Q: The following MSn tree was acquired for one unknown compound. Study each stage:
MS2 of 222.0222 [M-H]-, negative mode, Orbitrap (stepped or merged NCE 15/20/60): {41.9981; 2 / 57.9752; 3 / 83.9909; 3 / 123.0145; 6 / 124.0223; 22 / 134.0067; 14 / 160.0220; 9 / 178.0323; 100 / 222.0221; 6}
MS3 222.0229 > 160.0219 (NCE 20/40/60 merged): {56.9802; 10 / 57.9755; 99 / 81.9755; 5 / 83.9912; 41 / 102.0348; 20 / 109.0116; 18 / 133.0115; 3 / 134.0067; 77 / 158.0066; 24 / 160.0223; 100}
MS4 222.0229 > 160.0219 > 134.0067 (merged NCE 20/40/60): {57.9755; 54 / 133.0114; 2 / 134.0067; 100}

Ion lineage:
C10H8NO3S- -(CH2O3)-> C9H6NS- -(C2H2)-> C7H4NS-
1. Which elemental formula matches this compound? C10H9NO3S
2. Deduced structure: c12ccccc1NC(=O)C(CC(=O)O)S2
